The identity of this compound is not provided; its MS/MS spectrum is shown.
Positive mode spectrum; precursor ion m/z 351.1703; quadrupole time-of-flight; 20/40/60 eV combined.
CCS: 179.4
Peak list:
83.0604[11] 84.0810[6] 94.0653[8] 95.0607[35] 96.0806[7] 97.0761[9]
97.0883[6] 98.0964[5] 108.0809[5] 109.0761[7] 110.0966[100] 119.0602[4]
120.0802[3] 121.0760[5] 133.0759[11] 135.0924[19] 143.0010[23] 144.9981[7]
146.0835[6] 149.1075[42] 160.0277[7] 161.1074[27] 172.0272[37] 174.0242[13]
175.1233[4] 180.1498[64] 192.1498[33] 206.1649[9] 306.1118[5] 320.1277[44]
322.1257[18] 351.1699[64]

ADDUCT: [M+H]+
NEUTRAL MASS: 350.1622
PRECURSOR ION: C16H24ClN6O+
FRAGMENTS: 320.1277 C15H19ClN5O+; 192.1498 C11H18N3+; 180.1498 C10H18N3+; 172.0272 C6H7ClN3O+; 161.1074 C10H13N2+; 149.1075 C9H13N2+; 110.0966 C7H12N+; 95.0607 C5H7N2+
NEUTRAL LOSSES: CH5N (methylamine) to 320.1277
FORMULA: C16H23ClN6O
RDBE: 8
GROUPS: methoxy, tertiary amine, aniline nitrogen, piperidine, pyrazole, pyrimidine, aryl chloride
SMILES: COc1ncc(Cl)c(NCC2CCCN(C)C2c2ccnn2C)n1
